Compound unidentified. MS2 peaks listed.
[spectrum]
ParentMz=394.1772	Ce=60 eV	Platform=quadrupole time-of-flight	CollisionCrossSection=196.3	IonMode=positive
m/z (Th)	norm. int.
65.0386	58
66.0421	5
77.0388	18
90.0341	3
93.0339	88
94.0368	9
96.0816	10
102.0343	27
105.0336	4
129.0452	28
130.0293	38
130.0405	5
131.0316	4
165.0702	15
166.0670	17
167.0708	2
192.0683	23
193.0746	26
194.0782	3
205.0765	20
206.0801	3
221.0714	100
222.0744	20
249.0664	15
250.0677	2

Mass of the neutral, [M+H]+ basis: 394.1772 - 1.0073 = 393.1699 Da
Formula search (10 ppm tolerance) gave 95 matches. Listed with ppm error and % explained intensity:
C12H24FN9O3S -1.9 ppm, 78%
C22H23N3O4 +2.7 ppm, 89%
C20H20FN7O -3.6 ppm, 87%
Preferred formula C22H23N3O4 -- +2.7 ppm, RDBE 13, strongest fragment support.
Main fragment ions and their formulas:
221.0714 C14H9N2O+, loss of C8H15NO3
205.0765 C14H9N2+, loss of C8H15NO4
192.0683 C13H8N2+, loss of C9H16NO4
130.0293 C8H4NO+, loss of C14H20N2O3
129.0452 C8H5N2+, loss of C14H19NO4
93.0339 C6H5O+, loss of C16H19N3O3
65.0386 C5H5+, loss of C17H19N3O4
Candidate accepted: COCC1(O)CCN(C(=O)c2nn(-c3ccccc3)c(=O)c3ccccc23)CC1, C22H23N3O4.
